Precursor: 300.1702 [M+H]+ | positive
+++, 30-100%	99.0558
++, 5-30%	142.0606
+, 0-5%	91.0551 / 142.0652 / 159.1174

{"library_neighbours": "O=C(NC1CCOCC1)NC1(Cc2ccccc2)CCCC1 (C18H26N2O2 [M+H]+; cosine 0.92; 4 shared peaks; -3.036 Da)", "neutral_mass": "299.1634", "candidate_formulas": "C14H25ClF3N (+0.5 ppm), C17H21N3O2 (-1.5 ppm), C10H26FN5S2 (+5.2 ppm); 22 CHNOPSFCl formulas within 10 ppm", "formula": "C17H21N3O2", "diagnostic_ions": "91.0551 = benzyl/tropylium", "smiles": "O=C(NCc1ccon1)NC1(Cc2ccccc2)CCCC1", "instrument": "Bruker timsTOF Pro 2", "collision_energy": "20 eV", "ccs": "163.0"}
